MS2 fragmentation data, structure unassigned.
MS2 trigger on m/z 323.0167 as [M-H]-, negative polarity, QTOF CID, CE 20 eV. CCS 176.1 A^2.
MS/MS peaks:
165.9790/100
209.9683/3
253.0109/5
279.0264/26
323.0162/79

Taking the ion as [M-H]-, the neutral mass is 323.0167 + 1.0073 = 324.0240 Da.
Formula: C13H12N2O4S2, +0.4 ppm, RDBE 9 (one of 106 candidates at 10 ppm).
Taking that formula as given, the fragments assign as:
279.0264 C12H11N2O2S2-, loss of carbon dioxide (CO2)
253.0109 C10H9N2O2S2-, loss of C3H2O2
165.9790 C7H4NS2-, loss of C6H7NO4
Substructures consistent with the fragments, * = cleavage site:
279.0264 *C1CN(C(=O)c2cnc(-c3cccs3)s2)CCO1
253.0109 *OCCN(*)C(=O)c1cnc(-c2cccs2)s1
165.9790 *c1cnc(-c2cccs2)s1
Spectrum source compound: O=C(O)C1CN(C(=O)c2cnc(-c3cccs3)s2)CCO1, C13H12N2O4S2.
